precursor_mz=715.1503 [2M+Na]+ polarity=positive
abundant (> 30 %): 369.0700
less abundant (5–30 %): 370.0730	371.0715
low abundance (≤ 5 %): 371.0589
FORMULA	C14H16F2N2O4S
INSTRUMENT	Bruker timsTOF Pro 2
COLLISION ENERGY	stepped 20/40/60 eV
CCS	247.2
